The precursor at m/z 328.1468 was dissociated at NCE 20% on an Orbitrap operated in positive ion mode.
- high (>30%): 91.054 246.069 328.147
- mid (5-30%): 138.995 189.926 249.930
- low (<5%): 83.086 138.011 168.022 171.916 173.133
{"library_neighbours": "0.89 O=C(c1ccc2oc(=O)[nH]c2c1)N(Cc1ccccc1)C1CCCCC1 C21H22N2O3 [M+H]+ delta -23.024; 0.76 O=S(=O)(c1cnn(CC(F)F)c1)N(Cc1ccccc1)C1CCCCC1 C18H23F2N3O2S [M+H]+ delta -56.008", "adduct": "[M+H]+", "candidate_formulas": "C20H22ClNO (+1.6 ppm), C11H18FN9S (+1.6 ppm), C18H21N3OS (-3.1 ppm), C18H18FN3O2 (+3.7 ppm), C13H24F2NO4P (-4.8 ppm); 22 CHNOPSFCl formulas within 5 ppm", "formula": "C20H22ClNO", "precursor_ion": "C20H23ClNO+", "diagnostic_ions": "91.054 = benzyl/tropylium", "name": "FPS-ZM1", "smiles": "O=C(c1ccc(Cl)cc1)N(Cc1ccccc1)C1CCCCC1"}
